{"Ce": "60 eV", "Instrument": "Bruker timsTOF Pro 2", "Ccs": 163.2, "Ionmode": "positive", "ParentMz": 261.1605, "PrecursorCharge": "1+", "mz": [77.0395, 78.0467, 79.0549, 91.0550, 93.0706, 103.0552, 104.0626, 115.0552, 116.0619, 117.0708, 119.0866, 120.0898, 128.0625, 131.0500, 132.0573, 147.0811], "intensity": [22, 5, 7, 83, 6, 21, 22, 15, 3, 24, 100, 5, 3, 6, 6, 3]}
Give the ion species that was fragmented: [M+H]+
Empirical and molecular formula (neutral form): C15H20N2O2
Structure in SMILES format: Cc1cc2c(cc1C)OC(C(=O)N1CCC(N)C1)C2
